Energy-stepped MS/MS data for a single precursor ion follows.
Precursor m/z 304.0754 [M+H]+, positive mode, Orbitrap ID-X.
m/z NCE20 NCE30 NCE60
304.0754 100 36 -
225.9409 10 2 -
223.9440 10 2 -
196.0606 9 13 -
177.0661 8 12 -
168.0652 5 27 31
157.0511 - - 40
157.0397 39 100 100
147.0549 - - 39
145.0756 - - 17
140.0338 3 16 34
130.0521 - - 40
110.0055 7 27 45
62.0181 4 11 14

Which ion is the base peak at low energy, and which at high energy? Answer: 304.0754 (C14H14N3O3S+) and 157.0397 (C9H5N2O+), respectively.
Question: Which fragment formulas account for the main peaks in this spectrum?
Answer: 157.0397 C9H5N2O+; 130.0521 C8H6N2+; 110.0055 C5H4NS+; 62.0181 C2H6S+
Question: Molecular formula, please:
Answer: C14H13N3O3S
Question: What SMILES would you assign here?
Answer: O=C(c1ccc2nccnc2c1)N1CC2CC1CS2(=O)=O
